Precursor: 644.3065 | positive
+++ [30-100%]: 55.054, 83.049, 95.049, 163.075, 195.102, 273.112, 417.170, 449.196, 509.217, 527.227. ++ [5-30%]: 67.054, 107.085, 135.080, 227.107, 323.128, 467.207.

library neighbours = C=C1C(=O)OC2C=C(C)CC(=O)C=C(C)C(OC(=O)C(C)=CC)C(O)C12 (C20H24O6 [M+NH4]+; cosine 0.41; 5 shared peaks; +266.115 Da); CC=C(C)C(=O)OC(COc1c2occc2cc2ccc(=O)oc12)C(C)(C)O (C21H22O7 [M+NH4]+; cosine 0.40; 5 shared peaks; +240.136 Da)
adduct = [M+NH4]+
candidate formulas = C34H42O11 (-0.1 ppm), C30H44ClF5N2O2S (-0.9 ppm), C20H45ClFN8O9P (+1.1 ppm), C26H46ClF2N6O3PS (-3.1 ppm), C33H41Cl2FN6O (+3.8 ppm); 337 CHNOPSFCl formulas within 5 ppm
formula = C34H42O11
fragments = 509.217 C29H33O8+; 273.112 C16H17O4+; 195.102 C11H15O3+; 163.075 C10H11O2+; 95.049 C6H7O+
rdbe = 14
class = Prenol lipids / Triterpenoids
smiles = CC=C(C)C(=O)OC1C2(O)CC3=C4CC(=O)OC(c5ccoc5)C4(C)CCC3C(C)(C2=O)C(C(OC(C)=O)C(=O)OC)C1(C)C
instrument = Orbitrap ID-X, MSn scans merged into one pseudo-MS2
collision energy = NCE 15/20/40/60 merged
